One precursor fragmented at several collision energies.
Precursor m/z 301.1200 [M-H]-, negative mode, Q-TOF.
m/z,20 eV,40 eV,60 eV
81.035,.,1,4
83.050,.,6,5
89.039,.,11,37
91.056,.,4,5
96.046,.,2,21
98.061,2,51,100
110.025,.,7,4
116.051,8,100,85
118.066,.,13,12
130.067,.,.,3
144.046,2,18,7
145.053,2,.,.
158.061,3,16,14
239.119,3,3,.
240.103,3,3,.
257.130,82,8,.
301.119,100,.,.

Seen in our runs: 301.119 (C16H17N2O4-) tops the low-energy scan, 98.061 (C5H8NO-) tops the high-energy scan.
formula: C16H18N2O4
smiles: N1(C(=O)CN2CCCCC2=O)Cc2ccc(C(=O)O)cc2C1
name: 2-[2-(2-oxopiperidin-1-yl)acetyl]-2,3-dihydro-1H-isoindole-5-carboxylic acid
